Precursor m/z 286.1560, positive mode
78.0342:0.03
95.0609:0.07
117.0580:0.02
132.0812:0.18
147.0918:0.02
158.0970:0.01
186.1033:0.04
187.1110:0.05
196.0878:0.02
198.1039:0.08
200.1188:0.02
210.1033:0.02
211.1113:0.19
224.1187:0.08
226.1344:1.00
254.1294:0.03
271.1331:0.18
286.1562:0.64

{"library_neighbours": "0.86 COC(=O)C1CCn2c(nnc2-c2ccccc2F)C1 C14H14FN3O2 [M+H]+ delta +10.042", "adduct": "[M+H]+", "candidate_formulas": "C11H22F3N3S (+0.2 ppm), C14H24NO3P (-2.3 ppm), C8H21ClFN7O (+2.5 ppm), C16H19N3O2 (+3.5 ppm), C12H25ClFNO3 (-6.9 ppm); 20 CHNOPSFCl formulas within 10 ppm", "formula": "C16H19N3O2", "fragments": "271.1331 C15H17N3O2+; 226.1344 C14H16N3+; 224.1187 C14H14N3+; 198.1039 C12H12N3+; 186.1033 C11H12N3+", "smiles": "CCc1ccc(-c2nnc3n2CCC(C(=O)OC)C3)cc1", "instrument": "Bruker timsTOF Pro 2", "collision_energy": "40 eV", "ccs": "169.7"}
